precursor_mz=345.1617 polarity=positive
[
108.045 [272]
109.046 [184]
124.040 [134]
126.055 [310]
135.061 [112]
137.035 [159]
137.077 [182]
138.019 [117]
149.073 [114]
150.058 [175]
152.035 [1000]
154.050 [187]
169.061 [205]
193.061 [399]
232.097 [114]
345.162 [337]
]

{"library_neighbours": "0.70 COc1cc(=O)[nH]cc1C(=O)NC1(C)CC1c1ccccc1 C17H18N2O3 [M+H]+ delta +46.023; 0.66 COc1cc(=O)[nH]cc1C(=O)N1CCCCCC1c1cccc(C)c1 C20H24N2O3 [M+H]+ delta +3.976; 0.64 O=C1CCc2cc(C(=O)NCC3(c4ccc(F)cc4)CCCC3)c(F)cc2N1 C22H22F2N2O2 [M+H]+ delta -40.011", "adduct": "[M+H]+", "formula": "C19H21FN2O3", "fragments": "193.061 C9H9N2O3+; 169.061 C7H9N2O3+; 154.050 C7H8NO3+; 152.035 C7H6NO3+; 126.055 C6H8NO2+", "groups": "amide, methoxy, benzene ring, pyridine, aryl fluoride", "smiles": "COc1cc(=O)[nH]cc1C(=O)NC1(C(C)(C)c2ccc(F)cc2)CC1", "instrument": "Bruker timsTOF Pro 2", "collision_energy": "40 eV", "ccs": "184.1"}
